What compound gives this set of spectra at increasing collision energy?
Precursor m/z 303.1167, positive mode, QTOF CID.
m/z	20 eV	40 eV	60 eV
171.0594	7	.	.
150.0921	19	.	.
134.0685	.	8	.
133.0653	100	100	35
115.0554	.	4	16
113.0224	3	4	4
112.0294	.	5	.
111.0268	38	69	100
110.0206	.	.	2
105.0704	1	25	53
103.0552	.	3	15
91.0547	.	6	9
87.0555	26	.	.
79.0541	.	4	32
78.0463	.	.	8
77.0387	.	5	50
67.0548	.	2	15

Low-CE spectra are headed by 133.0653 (C9H9O+); high-CE spectra are headed by 111.0268 (C6H7S+).
1. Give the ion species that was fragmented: [M+H]+
2. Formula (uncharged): C16H18N2O2S
3. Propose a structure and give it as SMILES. CC(NC(=O)NC1c2ccccc2CC1O)c1cccs1
